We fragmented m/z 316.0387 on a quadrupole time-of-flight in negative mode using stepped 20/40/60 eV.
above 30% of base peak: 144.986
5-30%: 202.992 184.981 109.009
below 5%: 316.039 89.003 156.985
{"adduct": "[M-H]-", "formula": "C13H13ClFNO5", "smiles": "O=C(O)C1COCCN1C(=O)COc1ccc(F)c(Cl)c1"}
